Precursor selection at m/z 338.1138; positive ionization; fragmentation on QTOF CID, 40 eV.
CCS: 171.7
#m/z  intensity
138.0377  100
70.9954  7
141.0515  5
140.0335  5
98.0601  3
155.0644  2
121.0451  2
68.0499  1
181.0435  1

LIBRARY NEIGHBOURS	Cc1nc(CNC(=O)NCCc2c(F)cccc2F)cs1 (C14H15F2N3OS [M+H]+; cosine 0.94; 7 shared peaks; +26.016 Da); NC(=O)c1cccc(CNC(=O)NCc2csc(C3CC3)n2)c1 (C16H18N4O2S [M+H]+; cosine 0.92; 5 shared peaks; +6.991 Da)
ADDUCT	[M+H]+
FORMULA	C16H17F2N3OS
FRAGMENTS	141.0515 C8H7F2+, 138.0377 C7H8NS+
RDBE	9
GROUPS	urea, benzene ring, thiazole, aryl fluoride
SMILES	c1c(F)ccc(F)c1CCNC(=O)NCc1csc(C2CC2)n1
